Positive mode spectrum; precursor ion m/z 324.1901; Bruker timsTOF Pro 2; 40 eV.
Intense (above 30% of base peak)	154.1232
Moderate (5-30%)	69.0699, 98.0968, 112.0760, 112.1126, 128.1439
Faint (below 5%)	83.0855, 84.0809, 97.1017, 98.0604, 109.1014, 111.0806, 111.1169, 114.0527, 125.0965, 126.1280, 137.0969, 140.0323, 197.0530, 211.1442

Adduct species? [M+H]+
Neutral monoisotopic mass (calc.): 323.1821
The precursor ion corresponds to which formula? C14H25F3N3O2+
Assigned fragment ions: 154.1232 C9H16NO+, 128.1439 C8H18N+, 126.1280 C8H16N+, 112.1126 C7H14N+, 112.0760 C6H10NO+, 109.1014 C8H13+, 98.0968 C6H12N+, 69.0699 C5H9+
Propose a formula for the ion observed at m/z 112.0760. C6H10NO+
Neutral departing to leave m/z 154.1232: C5H9F3N2O
Structurally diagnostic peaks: 84.0809 = tetrahydropyridinium (piperidine type)
Which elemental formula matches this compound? C14H24F3N3O2
Equivalents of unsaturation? 3
Substructure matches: amide; urea; piperidine; trifluoromethyl
Which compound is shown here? N-methyl-2-{[4-(propan-2-yl)piperidine-1-carbonyl]amino}-N-(2,2,2-trifluoroethyl)acetamide
Translate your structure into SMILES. CC(C)C1CCN(C(=O)NCC(=O)N(C)CC(F)(F)F)CC1
